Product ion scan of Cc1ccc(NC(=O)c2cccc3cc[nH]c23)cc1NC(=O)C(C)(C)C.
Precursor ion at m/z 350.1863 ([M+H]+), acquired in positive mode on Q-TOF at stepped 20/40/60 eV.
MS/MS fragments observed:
strong (>30%): 116.050 144.045
medium (5-30%): 89.039 118.066 233.129 332.177 350.187
weak (<5%): 207.150
Collision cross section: 191.1
